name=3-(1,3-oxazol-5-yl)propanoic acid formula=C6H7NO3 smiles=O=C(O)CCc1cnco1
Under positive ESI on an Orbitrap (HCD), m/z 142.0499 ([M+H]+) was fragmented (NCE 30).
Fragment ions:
High (over 30%) at m/z 68.0491; 72.0440; 96.0440; 142.0491.
Mid (5 to 30%) at m/z 41.0384; 55.0176; 69.0331; 70.0648; 83.0362; 86.0597; 97.0281.
Low (up to 5%) at m/z 114.0546.
